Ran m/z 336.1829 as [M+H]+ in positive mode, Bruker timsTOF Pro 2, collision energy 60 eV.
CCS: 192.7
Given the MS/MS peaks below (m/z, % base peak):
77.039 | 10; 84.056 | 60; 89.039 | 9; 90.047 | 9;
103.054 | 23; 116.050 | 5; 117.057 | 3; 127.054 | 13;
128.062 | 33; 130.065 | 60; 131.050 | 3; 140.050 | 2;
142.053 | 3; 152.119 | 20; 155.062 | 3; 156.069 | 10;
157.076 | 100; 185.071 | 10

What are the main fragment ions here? 157.076 C10H9N2+, 103.054 C8H7+, 84.056 C3H6N3+. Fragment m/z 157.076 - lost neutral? C9H13N3O. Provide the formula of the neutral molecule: C19H21N5O. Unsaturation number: 12. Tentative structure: O=C(Cc1ccc(-n2cccn2)cc1)Nc1cc(C2CCCC2)[nH]n1.
